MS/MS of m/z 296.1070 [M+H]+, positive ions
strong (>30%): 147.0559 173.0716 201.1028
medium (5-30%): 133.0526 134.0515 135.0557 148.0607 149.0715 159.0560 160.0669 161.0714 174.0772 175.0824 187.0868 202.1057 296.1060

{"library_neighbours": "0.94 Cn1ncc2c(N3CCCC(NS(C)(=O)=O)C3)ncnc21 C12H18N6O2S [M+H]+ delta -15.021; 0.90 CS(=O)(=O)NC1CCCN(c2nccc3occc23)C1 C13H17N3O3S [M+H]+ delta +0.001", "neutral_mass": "295.0991", "formula": "C13H17N3O3S", "smiles": "n1c(N2CCCC(NS(C)(=O)=O)C2)oc2ccccc12", "instrument": "Bruker timsTOF Pro 2", "collision_energy": "40 eV", "ccs": "161.0"}
